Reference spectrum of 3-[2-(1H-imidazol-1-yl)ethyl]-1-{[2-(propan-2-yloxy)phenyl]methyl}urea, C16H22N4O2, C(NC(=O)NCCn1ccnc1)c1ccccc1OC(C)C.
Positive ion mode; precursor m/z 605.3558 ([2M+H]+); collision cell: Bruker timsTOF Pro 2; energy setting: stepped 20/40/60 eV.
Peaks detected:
303.181 <100> 149.099 <16>(C10H13O+) 236.140 <13> 107.052 <9>(C7H7O+)
109.068 <8>(C7H9O+)
